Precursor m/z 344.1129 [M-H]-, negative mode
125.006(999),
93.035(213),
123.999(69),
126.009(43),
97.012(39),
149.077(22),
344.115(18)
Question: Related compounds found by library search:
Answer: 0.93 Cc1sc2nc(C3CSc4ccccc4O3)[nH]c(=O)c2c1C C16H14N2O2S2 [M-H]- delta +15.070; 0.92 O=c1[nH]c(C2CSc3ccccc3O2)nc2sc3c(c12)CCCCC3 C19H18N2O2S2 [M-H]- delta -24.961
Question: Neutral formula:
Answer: C19H20FNO2S
Question: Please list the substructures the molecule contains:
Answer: amide, benzene ring, aryl fluoride
Question: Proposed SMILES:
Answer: O=C(NCCS(=O)c1ccccc1)C1(c2cccc(F)c2)CCC1
Question: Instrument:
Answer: Bruker timsTOF Pro 2
Question: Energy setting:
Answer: 20/40/60 eV combined
Question: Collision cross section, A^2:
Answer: 180.6
